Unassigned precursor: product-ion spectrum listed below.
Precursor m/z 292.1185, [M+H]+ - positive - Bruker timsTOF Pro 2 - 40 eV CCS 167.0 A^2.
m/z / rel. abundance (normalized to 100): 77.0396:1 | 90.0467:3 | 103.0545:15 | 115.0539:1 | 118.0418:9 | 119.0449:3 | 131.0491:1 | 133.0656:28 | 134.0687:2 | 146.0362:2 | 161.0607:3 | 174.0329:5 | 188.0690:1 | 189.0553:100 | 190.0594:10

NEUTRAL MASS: 291.1107
PRECURSOR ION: C15H18NO5+
FRAGMENTS: 189.0553 C11H9O3+; 161.0607 C10H9O2+; 133.0656 C9H9O+; 118.0418 C8H6O+; 103.0545 C8H7+
FORMULA: C15H17NO5
NAME: methyl (2S)-2-[(7-methoxy-3-methyl-1-benzofuran-2-yl)formamido]propanoate
SMILES: COC(=O)C(C)NC(=O)c1oc2c(OC)cccc2c1C
